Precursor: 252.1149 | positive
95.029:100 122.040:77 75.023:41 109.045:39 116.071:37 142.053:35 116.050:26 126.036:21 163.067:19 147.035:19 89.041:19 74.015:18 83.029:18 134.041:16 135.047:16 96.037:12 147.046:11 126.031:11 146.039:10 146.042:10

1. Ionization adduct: [M+H]+
2. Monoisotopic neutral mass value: 251.1070
3. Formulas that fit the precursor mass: C14H18ClNO (-0.3 ppm), C12H14FN3O2 (+2.5 ppm), C7H15ClFN7 (+5.9 ppm), C15H13N3O (+7.0 ppm), C7H17N5O3S (+9.6 ppm); 11 CHNOPSFCl formulas within 10 ppm
4. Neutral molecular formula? C12H14FN3O2
5. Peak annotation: 122.040 C7H5FN+; 116.071 C5H10NO2+; 109.045 C7H6F+; 95.029 C6H4F+; 75.023 C6H3+
6. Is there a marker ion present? 109.045 = fluorobenzyl
7. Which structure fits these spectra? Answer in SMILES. COCC(=O)NCCNc1cccc(F)c1C#N
8. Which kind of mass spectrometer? Bruker timsTOF Pro 2
9. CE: 60 eV
10. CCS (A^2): 153.8
